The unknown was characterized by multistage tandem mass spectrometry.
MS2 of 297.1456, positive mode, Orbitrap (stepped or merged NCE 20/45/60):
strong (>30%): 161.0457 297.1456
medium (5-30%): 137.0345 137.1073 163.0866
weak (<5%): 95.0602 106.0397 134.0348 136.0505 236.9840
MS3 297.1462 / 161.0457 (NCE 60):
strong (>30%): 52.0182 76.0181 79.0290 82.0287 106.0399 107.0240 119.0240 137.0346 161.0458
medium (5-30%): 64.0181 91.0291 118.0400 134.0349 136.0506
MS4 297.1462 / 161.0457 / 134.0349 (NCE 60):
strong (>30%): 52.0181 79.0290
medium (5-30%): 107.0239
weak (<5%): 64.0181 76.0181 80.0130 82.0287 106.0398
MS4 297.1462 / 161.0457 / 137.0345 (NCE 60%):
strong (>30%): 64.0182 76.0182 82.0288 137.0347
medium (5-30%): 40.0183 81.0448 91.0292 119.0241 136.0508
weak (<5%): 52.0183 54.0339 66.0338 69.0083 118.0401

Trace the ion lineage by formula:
C15H17N6O+, minus C8H12N2 gives C7H5N4O+, minus CHN gives C6H4N3O+
1. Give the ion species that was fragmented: [M+H]+
2. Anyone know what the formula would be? C15H16N6O
3. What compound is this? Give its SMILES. C(=O)(Nc1ccc2ncnn2c1)c1c2c(nn1C)CCCC2
